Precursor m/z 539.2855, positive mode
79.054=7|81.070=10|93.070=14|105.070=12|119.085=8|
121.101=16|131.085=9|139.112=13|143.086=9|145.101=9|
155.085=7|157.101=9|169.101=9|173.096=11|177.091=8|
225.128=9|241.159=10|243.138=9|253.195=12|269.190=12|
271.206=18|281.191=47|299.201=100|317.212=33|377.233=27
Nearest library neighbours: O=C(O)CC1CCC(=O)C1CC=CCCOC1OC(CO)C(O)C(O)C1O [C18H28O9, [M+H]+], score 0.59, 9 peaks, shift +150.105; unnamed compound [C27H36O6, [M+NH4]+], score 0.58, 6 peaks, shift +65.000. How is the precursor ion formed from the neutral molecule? [M+H]+. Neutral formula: C28H42O10. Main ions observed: 317.212 C20H29O3+, 299.201 C20H27O2+, 281.191 C20H25O+. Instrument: Orbitrap ID-X. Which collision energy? stepped or merged NCE 15/20/60.
